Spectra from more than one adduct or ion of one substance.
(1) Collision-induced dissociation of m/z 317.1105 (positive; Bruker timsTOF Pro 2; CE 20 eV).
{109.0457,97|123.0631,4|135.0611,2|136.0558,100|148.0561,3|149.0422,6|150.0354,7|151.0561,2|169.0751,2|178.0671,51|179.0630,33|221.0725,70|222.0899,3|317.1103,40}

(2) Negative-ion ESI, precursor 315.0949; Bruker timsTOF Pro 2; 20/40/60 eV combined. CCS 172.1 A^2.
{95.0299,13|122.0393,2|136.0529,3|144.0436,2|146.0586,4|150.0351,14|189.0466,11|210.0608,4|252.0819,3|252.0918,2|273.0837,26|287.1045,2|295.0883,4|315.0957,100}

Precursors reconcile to 316.1032 from 317.1105 as [M+H]+; 316.1022 from 315.0949 as [M-H]-.
Suggest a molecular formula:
C17H14F2N2O2
Annotated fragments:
from the [M-H]- precursor, 295.0883 C17H12FN2O2-; 273.0837 C15H11F2N2O-; 252.0819 C16H11FNO-; 189.0466 C10H6FN2O-; 95.0299 C6H4F-
Inferred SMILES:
O=C1CC(c2ccc(F)cc2)NC(=O)N1Cc1ccccc1F
Annotated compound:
6-(4-fluorophenyl)-3-[(2-fluorophenyl)methyl]-1,3-diazinane-2,4-dione
